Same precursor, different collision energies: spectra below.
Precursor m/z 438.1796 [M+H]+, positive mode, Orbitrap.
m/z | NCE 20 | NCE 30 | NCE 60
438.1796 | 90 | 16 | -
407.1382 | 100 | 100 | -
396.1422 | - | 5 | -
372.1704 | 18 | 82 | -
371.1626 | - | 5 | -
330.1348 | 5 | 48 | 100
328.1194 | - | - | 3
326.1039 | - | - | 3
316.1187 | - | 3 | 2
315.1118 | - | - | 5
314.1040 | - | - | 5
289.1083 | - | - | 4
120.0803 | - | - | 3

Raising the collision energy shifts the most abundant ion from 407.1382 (C21H20ClN6O+) to 330.1348 (C19H16N5O+).
Q: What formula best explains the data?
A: C22H24ClN7O
Q: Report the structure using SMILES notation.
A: CNC(=O)c1ccccc1Nc1nc(Nc2ccc(N3CCNCC3)cc2)ncc1Cl
